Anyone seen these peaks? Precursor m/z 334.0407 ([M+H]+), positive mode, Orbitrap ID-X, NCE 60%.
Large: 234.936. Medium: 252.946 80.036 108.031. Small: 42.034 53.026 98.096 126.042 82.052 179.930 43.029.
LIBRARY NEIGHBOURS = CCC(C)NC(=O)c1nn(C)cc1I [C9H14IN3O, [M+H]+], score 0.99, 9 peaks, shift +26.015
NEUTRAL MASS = 333.0338
FORMULA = C11H16IN3O
GROUPS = amide; piperidine; pyrazole
SMILES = CC1CCCN(C(=O)c2nn(C)cc2I)C1
